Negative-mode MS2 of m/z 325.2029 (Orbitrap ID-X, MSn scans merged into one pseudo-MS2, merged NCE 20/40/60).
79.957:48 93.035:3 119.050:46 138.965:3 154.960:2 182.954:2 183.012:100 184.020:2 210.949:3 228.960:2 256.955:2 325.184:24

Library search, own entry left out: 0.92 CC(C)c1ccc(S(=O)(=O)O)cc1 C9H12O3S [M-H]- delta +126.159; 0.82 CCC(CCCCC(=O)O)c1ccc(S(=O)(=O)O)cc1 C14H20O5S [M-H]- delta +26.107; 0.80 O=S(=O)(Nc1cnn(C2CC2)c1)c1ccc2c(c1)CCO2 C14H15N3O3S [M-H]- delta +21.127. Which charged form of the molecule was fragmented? [M-H]-. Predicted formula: C19H26N4O. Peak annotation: 119.050 C8H7O-. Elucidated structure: CCc1cccc(CC(=O)NCC2CNCC2c2cncn2C)c1.
